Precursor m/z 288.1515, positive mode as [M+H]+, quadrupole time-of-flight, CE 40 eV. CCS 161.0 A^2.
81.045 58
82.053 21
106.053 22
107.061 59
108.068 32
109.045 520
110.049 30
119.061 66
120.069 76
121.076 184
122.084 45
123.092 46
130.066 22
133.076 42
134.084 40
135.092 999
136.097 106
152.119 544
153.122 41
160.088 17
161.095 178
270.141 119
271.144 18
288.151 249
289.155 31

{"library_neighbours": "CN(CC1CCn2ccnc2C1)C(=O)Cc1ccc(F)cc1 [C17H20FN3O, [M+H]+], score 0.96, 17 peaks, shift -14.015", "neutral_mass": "287.1434", "formula": "C16H18FN3O", "precursor_ion": "C16H19FN3O+", "smiles": "n1ccn2c1CC(CNC(=O)Cc1ccccc1F)CC2"}
